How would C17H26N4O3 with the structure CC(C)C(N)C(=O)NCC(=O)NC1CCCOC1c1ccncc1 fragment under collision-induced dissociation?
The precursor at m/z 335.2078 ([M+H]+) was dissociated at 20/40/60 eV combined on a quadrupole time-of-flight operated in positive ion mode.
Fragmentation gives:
162.092 (100), 134.061 (73), 335.209 (17), 106.066 (8), 72.081 (3), 174.125 (2)
Collision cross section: 175.5
